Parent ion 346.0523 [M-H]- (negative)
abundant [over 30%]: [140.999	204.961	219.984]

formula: C14H18ClNO5S
rdbe: 6
smiles: COc1ccc(S(=O)(=O)NCC2(C(=O)O)CCCC2)cc1Cl
instrument: Bruker timsTOF Pro 2
collision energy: 40 eV
ccs: 178.8
